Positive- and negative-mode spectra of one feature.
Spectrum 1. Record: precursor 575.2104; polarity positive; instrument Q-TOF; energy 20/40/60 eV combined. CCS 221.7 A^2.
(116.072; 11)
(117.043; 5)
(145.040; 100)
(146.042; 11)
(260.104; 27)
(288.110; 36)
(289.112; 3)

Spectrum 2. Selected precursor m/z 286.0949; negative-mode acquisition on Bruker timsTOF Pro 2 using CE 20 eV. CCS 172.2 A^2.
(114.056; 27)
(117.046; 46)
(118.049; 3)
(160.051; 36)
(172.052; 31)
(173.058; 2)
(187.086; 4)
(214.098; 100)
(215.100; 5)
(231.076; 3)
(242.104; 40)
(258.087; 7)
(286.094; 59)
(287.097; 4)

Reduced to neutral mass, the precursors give 287.1016 from 575.2104 as [2M+H]+; 287.1022 from 286.0949 as [M-H]-.
Q: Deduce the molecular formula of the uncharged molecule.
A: C13H13N5O3
Q: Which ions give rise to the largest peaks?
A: from the [M-H]- precursor, 242.104 C12H12N5O-; 114.056 C5H8NO2-
Q: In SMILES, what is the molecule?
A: O=C(O)C1CCN(C(=O)c2ccc(-n3cnnn3)cc2)C1
Q: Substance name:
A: 1-[4-(1H-1,2,3,4-tetrazol-1-yl)benzoyl]pyrrolidine-3-carboxylic acid
